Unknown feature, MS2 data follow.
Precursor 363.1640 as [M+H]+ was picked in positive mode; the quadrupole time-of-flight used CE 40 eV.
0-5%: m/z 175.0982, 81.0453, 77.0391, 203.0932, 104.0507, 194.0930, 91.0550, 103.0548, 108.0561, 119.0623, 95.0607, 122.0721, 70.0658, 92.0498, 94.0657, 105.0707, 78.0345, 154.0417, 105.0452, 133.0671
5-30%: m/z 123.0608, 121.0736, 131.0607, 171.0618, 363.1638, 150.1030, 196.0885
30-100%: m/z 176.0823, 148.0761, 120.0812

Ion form [M+H]+; neutral M computed as 363.1640 - 1.0073 = 362.1567.
Formula: C18H20F2N4O2, +3.6 ppm, RDBE 10 (one of 78 candidates at 10 ppm).
Top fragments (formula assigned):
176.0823 C9H10N3O+, loss of C9H11F2NO
175.0982 C9H11N4+, loss of C9H10F2O2
171.0618 C9H9F2O+, loss of C9H12N4O
150.1030 C8H12N3+, loss of C10H9F2NO2
148.0761 C9H10NO+, loss of C9H11F2N3O
131.0607 C8H7N2+, loss of C10H14F2N2O2
123.0608 C8H8F+, loss of C10H13FN4O2
120.0812 C8H10N+, loss of C10H11F2N3O2
77.0391 C6H5+, loss of C12H16F2N4O2; phenyl
Correct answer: c1(CNC(=O)c2ccc(N3CCCC3)nn2)cc(C)ccc1OC(F)F with formula C18H20F2N4O2
